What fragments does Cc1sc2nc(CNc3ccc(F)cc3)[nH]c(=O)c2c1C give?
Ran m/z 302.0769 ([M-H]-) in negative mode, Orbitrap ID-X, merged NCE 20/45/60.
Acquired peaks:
**s >30%** 41.9980 302.0776
**m 5-30%** 152.0166 179.0276
**w <5%** 192.0353
